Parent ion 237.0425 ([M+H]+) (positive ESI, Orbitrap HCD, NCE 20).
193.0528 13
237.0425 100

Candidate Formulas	C11H9ClN2O2 (-0.1 ppm), C8H12O6S (-1.0 ppm), C8H10ClFN2O3 (-5.0 ppm); 13 CHNOPSFCl formulas within 5 ppm
Formula	C11H9ClN2O2
Smiles	Cc1c(C(=O)O)cnn1-c1ccc(Cl)cc1
